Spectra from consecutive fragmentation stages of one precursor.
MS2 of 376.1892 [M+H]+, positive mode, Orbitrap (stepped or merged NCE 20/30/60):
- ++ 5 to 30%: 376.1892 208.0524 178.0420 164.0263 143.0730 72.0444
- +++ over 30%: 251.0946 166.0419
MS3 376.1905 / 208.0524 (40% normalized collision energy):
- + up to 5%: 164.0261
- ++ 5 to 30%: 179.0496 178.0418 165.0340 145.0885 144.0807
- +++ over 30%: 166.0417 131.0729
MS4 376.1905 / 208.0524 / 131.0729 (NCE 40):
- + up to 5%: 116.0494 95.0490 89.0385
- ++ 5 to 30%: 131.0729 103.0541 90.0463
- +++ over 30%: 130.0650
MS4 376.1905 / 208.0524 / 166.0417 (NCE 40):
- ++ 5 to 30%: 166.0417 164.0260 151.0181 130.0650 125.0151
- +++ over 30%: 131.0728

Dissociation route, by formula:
C19H27ClN5O+, minus C8H16N4 gives C11H11ClNO+, minus C2H2ClO gives C9H9N+
C19H27ClN5O+, minus C8H16N4 gives C11H11ClNO+, minus C2H2O gives C9H9ClN+
formula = C19H26ClN5O
smiles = CC(C)Cn1ncnc1CN1CC(CC(=O)N(C)C)c2cc(Cl)ccc21
